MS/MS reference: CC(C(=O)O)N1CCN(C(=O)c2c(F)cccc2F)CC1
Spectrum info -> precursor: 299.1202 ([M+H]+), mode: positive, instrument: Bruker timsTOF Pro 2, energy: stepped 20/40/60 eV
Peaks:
141.0152	999
299.1208	412
253.1151	323
113.0202	246
210.0731	181
256.0783	99
184.0573	51
Collision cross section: 167.3
